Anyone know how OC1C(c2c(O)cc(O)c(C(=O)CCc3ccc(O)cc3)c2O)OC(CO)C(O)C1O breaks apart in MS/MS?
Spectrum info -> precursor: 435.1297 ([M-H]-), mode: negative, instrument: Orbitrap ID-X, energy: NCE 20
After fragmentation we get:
intense (above 30% of base peak): 315.086 [C17H15O6-]. moderate (5-30%): 345.097 [C18H17O7-]. faint (below 5%): 435.129 [C21H23O10-]; 273.076 [C15H13O5-].
